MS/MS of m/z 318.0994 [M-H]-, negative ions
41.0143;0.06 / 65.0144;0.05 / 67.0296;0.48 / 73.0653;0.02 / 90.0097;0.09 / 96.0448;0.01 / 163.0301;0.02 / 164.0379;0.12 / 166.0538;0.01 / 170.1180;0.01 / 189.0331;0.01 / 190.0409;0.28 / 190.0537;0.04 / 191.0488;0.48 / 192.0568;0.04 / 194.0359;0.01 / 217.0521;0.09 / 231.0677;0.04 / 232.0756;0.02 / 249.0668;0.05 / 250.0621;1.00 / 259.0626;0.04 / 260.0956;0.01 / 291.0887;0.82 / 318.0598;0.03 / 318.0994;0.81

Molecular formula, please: C17H13N5O2. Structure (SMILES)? COC(=O)c1cc2c([nH]c3ccccc32)c(-c2ccnc(N)n2)n1. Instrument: Orbitrap ID-X, MSn scans merged into one pseudo-MS2. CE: merged NCE 20/40/45/60.
